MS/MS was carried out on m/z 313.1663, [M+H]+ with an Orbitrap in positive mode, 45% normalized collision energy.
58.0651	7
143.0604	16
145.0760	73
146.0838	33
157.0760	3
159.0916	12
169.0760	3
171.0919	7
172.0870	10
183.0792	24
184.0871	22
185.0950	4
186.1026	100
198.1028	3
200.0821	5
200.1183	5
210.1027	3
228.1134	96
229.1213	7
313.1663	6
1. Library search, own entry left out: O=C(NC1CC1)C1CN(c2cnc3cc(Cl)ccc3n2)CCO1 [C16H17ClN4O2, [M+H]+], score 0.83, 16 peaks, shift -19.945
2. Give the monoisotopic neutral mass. 312.1586
3. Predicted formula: C17H20N4O2
4. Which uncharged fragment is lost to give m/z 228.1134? C4H7NO
5. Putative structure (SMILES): Cc1nc2ccccc2nc1N1CCOC(C(=O)NC2CC2)C1
